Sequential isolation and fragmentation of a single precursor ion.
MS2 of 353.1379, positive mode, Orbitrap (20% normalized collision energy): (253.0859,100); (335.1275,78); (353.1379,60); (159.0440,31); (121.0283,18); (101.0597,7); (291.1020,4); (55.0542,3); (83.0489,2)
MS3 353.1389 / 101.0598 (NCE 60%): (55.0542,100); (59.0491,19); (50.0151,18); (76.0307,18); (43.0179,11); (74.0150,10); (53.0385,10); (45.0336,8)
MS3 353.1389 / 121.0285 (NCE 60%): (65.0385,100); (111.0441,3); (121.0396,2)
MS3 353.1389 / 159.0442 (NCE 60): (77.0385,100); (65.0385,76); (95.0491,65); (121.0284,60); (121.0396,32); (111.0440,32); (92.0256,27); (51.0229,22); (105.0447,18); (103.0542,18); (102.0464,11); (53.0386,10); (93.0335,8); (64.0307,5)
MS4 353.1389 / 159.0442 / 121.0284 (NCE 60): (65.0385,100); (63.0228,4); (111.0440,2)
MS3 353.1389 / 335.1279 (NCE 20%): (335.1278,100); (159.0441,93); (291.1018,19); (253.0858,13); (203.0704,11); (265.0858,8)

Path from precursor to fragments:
C21H21O5+, minus C16H12O3 gives C5H9O2+
C21H21O5+, minus C14H16O3 gives C7H5O2+
C21H21O5+, minus C11H14O3 gives C10H7O2+, minus C3H2 gives C7H5O2+
C21H21O5+, minus H2O gives C21H19O4+
Question: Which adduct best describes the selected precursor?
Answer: [M+H]+
Question: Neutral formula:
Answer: C21H20O5
Question: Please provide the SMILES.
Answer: c1cc(OCC#C)ccc1C(=O)c1ccc(OCCCCC(=O)O)cc1
